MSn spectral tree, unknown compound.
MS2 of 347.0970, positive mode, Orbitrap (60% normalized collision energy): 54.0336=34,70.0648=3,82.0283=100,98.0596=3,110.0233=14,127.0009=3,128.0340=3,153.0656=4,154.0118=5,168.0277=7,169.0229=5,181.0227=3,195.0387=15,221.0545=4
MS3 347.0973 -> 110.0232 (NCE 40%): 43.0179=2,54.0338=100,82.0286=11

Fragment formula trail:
C16H16FN4O2S+ -(C11H12FN3S)-> C5H4NO2+
Question: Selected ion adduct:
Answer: [M+H]+
Question: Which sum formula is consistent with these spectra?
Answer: C16H15FN4O2S
Question: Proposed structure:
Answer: Cc1cc(C(=O)N2CCN(c3nc4ccc(F)cc4s3)CC2)no1
